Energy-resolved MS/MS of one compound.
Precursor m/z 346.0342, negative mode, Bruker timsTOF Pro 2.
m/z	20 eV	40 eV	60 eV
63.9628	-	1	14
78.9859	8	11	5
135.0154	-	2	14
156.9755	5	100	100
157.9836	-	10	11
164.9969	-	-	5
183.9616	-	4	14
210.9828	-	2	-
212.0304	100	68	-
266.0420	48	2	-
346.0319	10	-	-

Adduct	[M-H]-
Fragments	266.0420 C13H13ClNOS-, 212.0304 C10H11ClNS-, 183.9616 C7H3ClNOS-, 157.9836 C6H5ClNS-, 135.0154 C7H5NS-, 78.9859 CH3O2S-, 63.9628 O2S-
Formula	C14H18ClNO3S2
Smiles	CC1CCN(C(=O)CCS(C)(=O)=O)c2cc(Cl)ccc2S1
